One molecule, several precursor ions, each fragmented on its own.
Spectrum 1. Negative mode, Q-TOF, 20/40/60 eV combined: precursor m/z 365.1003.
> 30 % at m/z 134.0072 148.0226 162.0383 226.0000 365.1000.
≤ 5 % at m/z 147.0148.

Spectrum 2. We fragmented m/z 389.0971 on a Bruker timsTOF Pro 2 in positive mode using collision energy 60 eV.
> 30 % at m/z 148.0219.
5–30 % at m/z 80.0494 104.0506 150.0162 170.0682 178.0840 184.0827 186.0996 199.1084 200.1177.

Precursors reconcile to 366.1076 from 365.1003 as [M-H]-; 366.1079 from 389.0971 as [M+Na]+.
FORMULA	C17H22N2O3S2
FRAGMENTS	from the [M+Na]+ precursor, 148.0219 C8H6NS+; 104.0506 C7H6N+; 80.0494 C5H6N+
SMILES	c1ccc2nc(CS(=O)(=O)CC(=O)NC3CCCCC3C)sc2c1
